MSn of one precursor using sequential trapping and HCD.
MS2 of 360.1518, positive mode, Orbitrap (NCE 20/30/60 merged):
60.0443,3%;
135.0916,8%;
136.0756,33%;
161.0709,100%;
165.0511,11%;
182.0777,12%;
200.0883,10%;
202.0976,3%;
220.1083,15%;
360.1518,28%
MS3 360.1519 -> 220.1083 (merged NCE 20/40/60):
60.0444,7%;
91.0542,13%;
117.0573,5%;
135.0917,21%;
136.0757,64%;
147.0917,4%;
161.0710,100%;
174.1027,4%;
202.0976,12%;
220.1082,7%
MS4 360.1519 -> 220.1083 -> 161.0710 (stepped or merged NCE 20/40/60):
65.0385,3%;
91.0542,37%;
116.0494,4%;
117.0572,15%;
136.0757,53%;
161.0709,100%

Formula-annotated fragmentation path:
C19H20F2N3O2+ -(C8H6F2)-> C11H14N3O2+ -(C2H5NO)-> C9H9N2O+
Q: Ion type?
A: [M+H]+
Q: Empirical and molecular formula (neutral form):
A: C19H19F2N3O2
Q: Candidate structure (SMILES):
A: O=C(Nc1ccc2c(n1)CCC2)N1CC(O)CC1c1ccc(F)c(F)c1
